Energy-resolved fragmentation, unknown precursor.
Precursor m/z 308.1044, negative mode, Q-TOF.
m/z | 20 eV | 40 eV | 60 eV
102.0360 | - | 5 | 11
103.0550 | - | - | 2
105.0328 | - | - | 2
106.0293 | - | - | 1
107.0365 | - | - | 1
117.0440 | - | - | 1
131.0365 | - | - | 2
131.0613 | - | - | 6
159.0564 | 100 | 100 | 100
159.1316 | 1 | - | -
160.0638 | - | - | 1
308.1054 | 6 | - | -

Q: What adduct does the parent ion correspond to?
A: [M-H]-
Q: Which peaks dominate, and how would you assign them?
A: 159.0564 C9H7N2O-, 102.0360 C7H4N-
Q: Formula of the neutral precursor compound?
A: C17H15N3O3
Q: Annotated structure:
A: COc1ccc(NC(=O)Cc2n[nH]c(=O)c3ccccc23)cc1
